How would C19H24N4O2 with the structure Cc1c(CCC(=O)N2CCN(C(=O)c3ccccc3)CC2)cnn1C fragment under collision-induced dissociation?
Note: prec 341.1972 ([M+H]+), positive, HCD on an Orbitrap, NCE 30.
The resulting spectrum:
MAJOR: 105.033 [C7H5O+]; 151.087 [C8H11N2O+]; 171.055 [C10H7N2O+]; 191.118 [C11H15N2O+]. MODERATE: 109.076 [C6H9N2+]; 131.085; 166.098 [C8H12N3O+]; 183.124; 200.082 [C11H10N3O+]; 264.150; 341.196. MINOR: 142.122; 255.115; 281.178; 282.080.
